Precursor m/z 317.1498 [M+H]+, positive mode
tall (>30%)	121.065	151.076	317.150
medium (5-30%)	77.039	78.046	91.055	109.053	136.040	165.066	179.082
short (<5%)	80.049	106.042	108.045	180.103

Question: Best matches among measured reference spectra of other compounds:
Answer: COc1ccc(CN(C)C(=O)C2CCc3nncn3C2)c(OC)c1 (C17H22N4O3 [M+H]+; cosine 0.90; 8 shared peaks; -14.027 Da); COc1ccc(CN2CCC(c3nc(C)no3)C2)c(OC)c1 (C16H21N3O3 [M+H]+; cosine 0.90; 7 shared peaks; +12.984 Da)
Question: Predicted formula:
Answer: C17H20N2O4
Question: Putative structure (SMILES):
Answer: c1cc(OC)cc(OC)c1CN(C)C(=O)c1ccn(C)c(=O)c1
Question: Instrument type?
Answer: Bruker timsTOF Pro 2
Question: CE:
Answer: 20/40/60 eV combined
Question: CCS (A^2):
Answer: 172.2
